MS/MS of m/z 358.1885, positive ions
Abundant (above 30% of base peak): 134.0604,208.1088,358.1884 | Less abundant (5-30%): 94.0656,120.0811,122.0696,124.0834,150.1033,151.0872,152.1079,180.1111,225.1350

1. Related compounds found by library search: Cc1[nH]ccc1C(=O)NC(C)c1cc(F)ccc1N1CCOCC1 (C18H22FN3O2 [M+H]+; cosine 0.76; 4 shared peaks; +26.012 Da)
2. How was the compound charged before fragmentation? [M+H]+
3. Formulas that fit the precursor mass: C18H23N5O3 (+3.2 ppm), C13H21F2N9O (-7.0 ppm), C12H28FN5O4S (-9.5 ppm), C11H28N5O6P (+9.8 ppm); 44 CHNOPSFCl formulas within 10 ppm
4. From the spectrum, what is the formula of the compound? C18H23N5O3
5. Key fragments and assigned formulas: 151.0872 C8H11N2O+, 150.1033 C8H12N3+
6. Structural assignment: COCCn1nnc2c1CC(c1nc(-c3occc3C(C)C)no1)CC2
7. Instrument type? Bruker timsTOF Pro 2
8. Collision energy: stepped 20/40/60 eV
9. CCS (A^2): 187.6
